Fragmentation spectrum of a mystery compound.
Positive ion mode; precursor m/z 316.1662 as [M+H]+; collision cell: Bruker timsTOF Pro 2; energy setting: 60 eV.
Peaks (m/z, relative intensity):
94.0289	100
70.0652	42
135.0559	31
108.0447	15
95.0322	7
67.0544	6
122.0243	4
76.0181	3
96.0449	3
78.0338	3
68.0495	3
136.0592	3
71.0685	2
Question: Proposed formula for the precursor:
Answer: C17H22N3O3+
Question: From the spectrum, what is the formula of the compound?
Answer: C17H21N3O3
Question: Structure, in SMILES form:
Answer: c1cc(OC2CCN(C(=O)C3CC=CC3)C2)cc(C(=O)NC)n1
